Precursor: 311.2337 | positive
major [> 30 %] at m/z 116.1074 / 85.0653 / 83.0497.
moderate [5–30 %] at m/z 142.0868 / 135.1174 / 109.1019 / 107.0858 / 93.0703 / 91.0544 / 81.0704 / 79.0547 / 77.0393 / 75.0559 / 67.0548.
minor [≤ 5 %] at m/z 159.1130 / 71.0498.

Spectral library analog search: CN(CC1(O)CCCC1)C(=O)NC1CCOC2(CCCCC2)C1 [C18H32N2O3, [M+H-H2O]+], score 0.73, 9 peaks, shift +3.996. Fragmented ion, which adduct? [M+H]+. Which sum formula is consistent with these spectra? C17H30N2O3. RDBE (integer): 4. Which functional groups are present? urea. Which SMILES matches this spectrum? CN(C(=O)NC1CCOC2(CCCCC2)C1)C1CCOCC1. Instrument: Bruker timsTOF Pro 2. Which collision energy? 40 eV.
